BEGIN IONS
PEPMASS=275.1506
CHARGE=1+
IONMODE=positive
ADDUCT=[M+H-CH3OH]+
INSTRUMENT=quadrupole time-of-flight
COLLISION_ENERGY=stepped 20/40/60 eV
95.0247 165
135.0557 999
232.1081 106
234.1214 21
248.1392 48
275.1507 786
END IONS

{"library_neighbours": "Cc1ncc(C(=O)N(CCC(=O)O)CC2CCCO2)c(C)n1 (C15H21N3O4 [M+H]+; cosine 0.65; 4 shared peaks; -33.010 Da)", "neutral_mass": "306.1692", "candidate_formulas": "C15H22N4O3 (+1.1 ppm), C13H24F2N4S (+1.8 ppm), C15H25ClF2N2 (+6.9 ppm); 17 CHNOPSFCl formulas within 10 ppm", "formula": "C15H22N4O3", "fragments": "232.1081 C12H14N3O2+, 135.0557 C7H7N2O+, 95.0247 C4H3N2O+", "smiles": "C(=O)(c1cnn(C2CC2)c1)N1CCCC1(COC)C(=O)NC", "name": "1-(1-cyclopropyl-1H-pyrazole-4-carbonyl)-2-(methoxymethyl)-N-methylpyrrolidine-2-carboxamide"}
